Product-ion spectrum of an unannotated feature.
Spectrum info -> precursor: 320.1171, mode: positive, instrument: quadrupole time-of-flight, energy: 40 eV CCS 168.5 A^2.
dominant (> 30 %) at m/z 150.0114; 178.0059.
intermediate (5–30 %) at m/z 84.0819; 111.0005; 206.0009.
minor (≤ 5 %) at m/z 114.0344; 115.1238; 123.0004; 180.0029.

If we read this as [M+H]+, the neutral should be 320.1171 - 1.0073 = 319.1098 Da.
Elemental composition C16H18ClN3O2 (+3.4 ppm, RDBE 9), picked from 52 formulas within 10 ppm.
Proposed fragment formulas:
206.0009 C10H5ClNO2+, loss of C6H14N2
178.0059 C9H5ClNO+, loss of C7H14N2O
150.0114 C8H5ClN+, loss of C8H14N2O2
111.0005 C6H4Cl+, loss of C10H15N3O2
84.0819 C5H10N+, loss of C11H9ClN2O2; tetrahydropyridinium (piperidine type)
The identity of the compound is CNC1CCN(C(=O)c2conc2-c2ccc(Cl)cc2)CC1, formula C16H18ClN3O2.
